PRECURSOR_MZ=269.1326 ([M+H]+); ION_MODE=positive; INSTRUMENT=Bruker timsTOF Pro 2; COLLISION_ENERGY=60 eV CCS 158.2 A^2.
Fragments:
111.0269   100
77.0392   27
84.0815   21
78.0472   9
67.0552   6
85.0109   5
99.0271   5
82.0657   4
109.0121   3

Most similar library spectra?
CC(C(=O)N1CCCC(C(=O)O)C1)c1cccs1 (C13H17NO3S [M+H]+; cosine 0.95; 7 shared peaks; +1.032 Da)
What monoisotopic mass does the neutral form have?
268.1245
Assigned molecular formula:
C13H20N2O2S
What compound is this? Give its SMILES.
COC1(CNC(=O)NCCc2ccsc2)CCC1
